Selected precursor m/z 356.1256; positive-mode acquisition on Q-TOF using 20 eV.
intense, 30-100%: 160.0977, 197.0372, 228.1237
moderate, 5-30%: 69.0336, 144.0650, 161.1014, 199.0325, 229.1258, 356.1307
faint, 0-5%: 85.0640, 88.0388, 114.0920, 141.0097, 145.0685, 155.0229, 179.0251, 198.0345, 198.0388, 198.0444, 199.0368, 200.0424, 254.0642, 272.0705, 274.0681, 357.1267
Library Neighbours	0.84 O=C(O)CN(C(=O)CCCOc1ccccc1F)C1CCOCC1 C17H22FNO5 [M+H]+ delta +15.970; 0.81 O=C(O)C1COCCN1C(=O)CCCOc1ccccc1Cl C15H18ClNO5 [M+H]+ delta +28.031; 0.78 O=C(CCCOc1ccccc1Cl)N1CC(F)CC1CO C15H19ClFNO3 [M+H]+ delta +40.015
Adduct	[M+H]+
Candidate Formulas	C11H14F5N7O (+0.9 ppm), C17H22ClNO5 (-0.9 ppm), C10H21N5O7S (+6.1 ppm), C13H17F4N3O4 (+7.9 ppm); 84 CHNOPSFCl formulas within 10 ppm
Formula	C17H22ClNO5
Fragments	228.1237 C11H18NO4+, 197.0372 C10H10ClO2+, 160.0977 C7H14NO3+, 144.0650 C6H10NO3+, 69.0336 C4H5O+
Smiles	O=C(O)CN(C(=O)CCCOc1ccccc1Cl)C1CCOCC1
Name	2-[4-(2-chlorophenoxy)-N-(oxan-4-yl)butanamido]acetic acid
